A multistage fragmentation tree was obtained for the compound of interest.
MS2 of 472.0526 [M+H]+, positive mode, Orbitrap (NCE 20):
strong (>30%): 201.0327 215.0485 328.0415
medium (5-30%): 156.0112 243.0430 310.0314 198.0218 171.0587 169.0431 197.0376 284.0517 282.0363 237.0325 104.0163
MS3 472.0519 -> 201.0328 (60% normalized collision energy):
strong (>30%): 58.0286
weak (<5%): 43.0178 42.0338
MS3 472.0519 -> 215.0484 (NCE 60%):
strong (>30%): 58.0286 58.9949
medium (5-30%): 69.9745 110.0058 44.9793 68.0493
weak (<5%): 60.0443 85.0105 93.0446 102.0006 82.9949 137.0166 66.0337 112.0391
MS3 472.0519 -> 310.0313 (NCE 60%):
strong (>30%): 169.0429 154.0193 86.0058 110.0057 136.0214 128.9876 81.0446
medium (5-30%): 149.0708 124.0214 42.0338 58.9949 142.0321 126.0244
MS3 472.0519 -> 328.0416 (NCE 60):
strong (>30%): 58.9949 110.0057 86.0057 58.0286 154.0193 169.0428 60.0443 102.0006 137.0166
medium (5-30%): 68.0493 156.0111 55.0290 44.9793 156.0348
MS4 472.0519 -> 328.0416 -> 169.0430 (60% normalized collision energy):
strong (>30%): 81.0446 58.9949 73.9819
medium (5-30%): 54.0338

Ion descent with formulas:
C15H18N7O5S3+ -(C8H9N5O2S2)-> C7H9N2O3S+
C15H18N7O5S3+ -(C7H7N5O2S2)-> C8H11N2O3S+
C15H18N7O5S3+ -(C3H6N4O2S)-> C12H12N3O3S2+
C15H18N7O5S3+ -(C3H4N4OS)-> C12H14N3O4S2+ -(C5H5NO3S)-> C7H9N2OS+
formula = C15H17N7O5S3
name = cefmetazole
smiles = S1CC(CSc2nnnn2C)=C(C(=O)O)N2C(=O)C(NC(=O)CSCC#N)(OC)C12
